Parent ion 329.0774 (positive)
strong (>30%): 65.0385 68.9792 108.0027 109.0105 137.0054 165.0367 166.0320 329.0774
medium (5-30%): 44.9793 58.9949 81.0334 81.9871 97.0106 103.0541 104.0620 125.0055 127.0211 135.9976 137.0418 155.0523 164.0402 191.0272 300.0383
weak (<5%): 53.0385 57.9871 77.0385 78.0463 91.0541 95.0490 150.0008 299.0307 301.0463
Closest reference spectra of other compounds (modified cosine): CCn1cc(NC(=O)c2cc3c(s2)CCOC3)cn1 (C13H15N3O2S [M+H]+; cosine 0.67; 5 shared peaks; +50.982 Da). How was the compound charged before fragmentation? [M+H]+. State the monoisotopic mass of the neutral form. 328.0704. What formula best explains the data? C17H16N2OS2. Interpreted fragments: 191.0272 C9H7N2OS+; 166.0320 C8H8NOS+; 165.0367 C9H9OS+; 137.0418 C8H9S+; 137.0054 C7H5OS+; 135.9976 C7H4OS+; 109.0105 C6H5S+; 108.0027 C6H4S+. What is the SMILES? CCSc1cccc(C(=O)Nc2ccc3nc(C)sc3c2)c1. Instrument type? Orbitrap ID-X, MSn scans merged into one pseudo-MS2. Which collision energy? stepped or merged NCE 20/40/45/60.
